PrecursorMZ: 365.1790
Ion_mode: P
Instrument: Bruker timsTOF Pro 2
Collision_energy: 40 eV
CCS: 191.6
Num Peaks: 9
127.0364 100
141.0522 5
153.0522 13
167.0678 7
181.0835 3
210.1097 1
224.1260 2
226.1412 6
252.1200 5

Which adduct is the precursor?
[M+H]+
Formula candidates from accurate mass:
C18H22F2N4O2 (+1.8 ppm), C12H25ClN8O3 (-5.7 ppm), C17H30ClFN2OS (-9.4 ppm); 66 CHNOPSFCl formulas within 10 ppm
Formula:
C18H22F2N4O2
Give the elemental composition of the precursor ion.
C18H23F2N4O2+
Which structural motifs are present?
urea; benzene ring; piperidine; aryl fluoride
Connectivity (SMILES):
Cc1nc(CNC(=O)N2CCC(CCc3ccc(F)cc3F)CC2)no1
